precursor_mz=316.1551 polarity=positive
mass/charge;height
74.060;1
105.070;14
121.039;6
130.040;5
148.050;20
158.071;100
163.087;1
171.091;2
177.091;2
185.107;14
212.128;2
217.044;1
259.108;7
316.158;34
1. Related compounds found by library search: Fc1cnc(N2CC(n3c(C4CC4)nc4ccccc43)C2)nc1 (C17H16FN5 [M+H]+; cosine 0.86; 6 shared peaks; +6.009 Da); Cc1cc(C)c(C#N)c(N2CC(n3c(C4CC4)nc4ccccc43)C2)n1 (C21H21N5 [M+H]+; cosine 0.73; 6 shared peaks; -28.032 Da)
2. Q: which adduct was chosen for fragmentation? [M+H]+
3. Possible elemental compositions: C11H21N7O2S (+0.3 ppm), C19H17N5 (-1.8 ppm), C16H23F2NOS (+3.1 ppm); 17 CHNOPSFCl formulas within 5 ppm
4. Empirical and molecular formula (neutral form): C19H17N5
5. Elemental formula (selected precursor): C19H18N5+
6. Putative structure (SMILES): N#Cc1ccnc(N2CC(n3c(C4CC4)nc4ccccc43)C2)c1
7. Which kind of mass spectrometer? Orbitrap ID-X
8. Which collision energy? 30% (normalized)
